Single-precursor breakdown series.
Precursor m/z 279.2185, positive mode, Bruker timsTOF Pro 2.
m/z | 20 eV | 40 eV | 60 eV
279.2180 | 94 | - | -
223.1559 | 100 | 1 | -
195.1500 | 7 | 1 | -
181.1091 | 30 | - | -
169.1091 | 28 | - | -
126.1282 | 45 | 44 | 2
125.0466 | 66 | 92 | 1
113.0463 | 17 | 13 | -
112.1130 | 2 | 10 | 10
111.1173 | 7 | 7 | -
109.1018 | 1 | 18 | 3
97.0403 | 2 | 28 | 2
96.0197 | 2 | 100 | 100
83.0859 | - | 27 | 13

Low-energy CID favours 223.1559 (C11H19N4O+), whereas high-energy CID favours 96.0197 (C3H2N3O+).
Adduct	[M+H]+
Formula	C15H26N4O
Smiles	CC(C)(C)n1cc(C(=O)NCC2C(C)(C)C2(C)C)nn1
